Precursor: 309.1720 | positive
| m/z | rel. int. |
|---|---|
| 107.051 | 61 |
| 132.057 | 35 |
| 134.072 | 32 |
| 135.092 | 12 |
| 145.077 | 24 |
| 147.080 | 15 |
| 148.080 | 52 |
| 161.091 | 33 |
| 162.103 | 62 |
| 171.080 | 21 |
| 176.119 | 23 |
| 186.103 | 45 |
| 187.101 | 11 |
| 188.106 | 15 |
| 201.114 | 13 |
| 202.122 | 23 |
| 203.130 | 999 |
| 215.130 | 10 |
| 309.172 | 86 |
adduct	[M+H]+
formula	C18H20N4O
smiles	Cc1nc(N2Cc3ccccc3OC(C)(C)C2)c2cc[nH]c2n1
instrument	Bruker timsTOF Pro 2
collision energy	40 eV
